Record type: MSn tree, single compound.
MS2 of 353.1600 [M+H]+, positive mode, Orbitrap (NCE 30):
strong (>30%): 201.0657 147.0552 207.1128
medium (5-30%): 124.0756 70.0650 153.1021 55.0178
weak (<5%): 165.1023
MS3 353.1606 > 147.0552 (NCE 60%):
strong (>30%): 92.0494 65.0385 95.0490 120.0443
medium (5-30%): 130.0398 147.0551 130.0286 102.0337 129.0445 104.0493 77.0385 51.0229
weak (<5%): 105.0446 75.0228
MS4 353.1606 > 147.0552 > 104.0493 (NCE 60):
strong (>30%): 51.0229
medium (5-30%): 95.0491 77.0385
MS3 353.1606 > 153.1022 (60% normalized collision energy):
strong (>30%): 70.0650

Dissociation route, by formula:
C19H21N4O3+ -(C11H14N2O2)-> C8H7N2O+ -(CHNO)-> C7H6N+
C19H21N4O3+ -(C11H8N2O2)-> C8H13N2O+
1. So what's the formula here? C19H20N4O3
2. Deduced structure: Cc1cc(C2CCCN2C(=O)CCn2cnc3ccccc3c2=O)no1
